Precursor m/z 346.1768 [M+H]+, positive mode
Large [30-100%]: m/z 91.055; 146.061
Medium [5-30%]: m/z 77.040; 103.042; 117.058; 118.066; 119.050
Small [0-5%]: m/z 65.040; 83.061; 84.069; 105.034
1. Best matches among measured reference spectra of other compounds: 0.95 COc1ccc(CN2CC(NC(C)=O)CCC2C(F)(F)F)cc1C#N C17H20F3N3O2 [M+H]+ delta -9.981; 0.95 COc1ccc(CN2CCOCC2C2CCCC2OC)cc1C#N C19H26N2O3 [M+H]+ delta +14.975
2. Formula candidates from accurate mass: C18H23N3O4 (+1.9 ppm), C16H25F2N3OS (+2.6 ppm), C19H24FN3S (+5.9 ppm), C16H22F3N3O2 (+9.0 ppm); 47 CHNOPSFCl formulas within 10 ppm
3. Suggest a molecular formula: C18H23N3O4
4. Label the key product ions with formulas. 146.061 C9H8NO+, 119.050 C8H7O+, 118.066 C8H8N+, 91.055 C7H7+, 77.040 C6H5+
5. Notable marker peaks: 91.055 = benzyl/tropylium; 77.040 = phenyl
6. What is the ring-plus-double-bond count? 9
7. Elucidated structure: COc1ccc(CN2CCN(C3(C(=O)O)CCOC3)CC2)cc1C#N
8. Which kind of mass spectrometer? Bruker timsTOF Pro 2
9. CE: 60 eV
10. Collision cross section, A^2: 186.8
